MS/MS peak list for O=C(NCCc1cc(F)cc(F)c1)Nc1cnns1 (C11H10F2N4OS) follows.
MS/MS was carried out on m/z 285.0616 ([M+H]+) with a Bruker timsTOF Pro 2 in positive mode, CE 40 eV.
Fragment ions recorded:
71.991:3 101.039:3 102.013:100[C2H4N3S+] 121.046:5 127.992:17[C3H2N3OS+] 141.052:9[C8H7F2+]
Collision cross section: 158.4
